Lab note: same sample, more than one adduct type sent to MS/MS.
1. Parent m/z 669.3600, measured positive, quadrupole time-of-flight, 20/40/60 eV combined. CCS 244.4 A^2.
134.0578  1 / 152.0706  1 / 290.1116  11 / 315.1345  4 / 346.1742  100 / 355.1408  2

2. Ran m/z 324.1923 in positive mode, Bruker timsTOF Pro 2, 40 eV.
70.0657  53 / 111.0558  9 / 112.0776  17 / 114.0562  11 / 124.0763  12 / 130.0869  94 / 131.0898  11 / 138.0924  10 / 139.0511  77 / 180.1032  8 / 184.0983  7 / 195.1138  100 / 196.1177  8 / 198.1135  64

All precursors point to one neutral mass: 323.1854 from 669.3600 as [2M+Na]+; 323.1850 from 324.1923 as [M+H]+.
formula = C16H25N3O4
fragments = from the [M+H]+ precursor, 198.1135 C10H16NO3+; 195.1138 C10H15N2O2+; 139.0511 C6H7N2O2+; 130.0869 C6H12NO2+; 70.0657 C4H8N+
smiles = CC(C)(C)c1noc(CCCC(=O)N2CCCC2CC(=O)O)n1
